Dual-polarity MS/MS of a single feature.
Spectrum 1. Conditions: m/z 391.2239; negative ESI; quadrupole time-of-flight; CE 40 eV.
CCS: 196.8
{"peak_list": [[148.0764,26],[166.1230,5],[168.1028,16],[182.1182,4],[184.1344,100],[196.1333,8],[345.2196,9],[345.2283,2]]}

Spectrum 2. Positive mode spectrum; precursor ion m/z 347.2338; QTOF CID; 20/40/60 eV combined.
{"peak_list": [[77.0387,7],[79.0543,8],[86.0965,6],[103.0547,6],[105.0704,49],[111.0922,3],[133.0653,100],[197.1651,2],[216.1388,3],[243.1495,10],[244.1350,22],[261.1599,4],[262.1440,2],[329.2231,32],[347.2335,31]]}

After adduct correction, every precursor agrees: 346.2257 from 391.2239 as [M+HCOO]-, 346.2265 from 347.2338 as [M+H]+.
- Composition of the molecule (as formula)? C20H30N2O3
- What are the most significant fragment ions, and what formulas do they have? from the [M+HCOO]- precursor, 345.2196 C20H29N2O3-; 196.1333 C11H18NO2-; 184.1344 C10H18NO2-; 168.1028 C9H14NO2-; 148.0764 C9H10NO-
- Structure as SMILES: Cc1cc(C)cc(C(=O)N2CCCC(C(=O)NC(C)(C)C(C)O)C2)c1
